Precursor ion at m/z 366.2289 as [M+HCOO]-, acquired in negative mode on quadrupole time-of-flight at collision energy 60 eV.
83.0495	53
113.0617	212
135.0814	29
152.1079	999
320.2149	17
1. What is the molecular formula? C19H31NO3
2. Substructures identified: amide, alcohol
3. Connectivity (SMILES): O=C(CC1CC2CCC1C2)NC(C1CC1)C1(CO)CCOCC1
